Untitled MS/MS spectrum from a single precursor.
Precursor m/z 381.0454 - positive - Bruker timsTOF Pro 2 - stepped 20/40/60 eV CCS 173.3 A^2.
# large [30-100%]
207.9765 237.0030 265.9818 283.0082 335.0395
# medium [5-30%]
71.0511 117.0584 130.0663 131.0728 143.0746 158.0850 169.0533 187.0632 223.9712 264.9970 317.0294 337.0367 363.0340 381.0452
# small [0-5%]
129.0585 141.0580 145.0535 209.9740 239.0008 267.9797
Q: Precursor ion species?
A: [M+H]+
Q: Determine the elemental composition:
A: C16H17BrN2O4
Q: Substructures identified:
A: carboxylic acid; amide; benzene ring; indole; aryl bromide
Q: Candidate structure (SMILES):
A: O=C(O)C(Cc1c[nH]c2ccc(Br)cc12)NC(=O)C1CCCO1
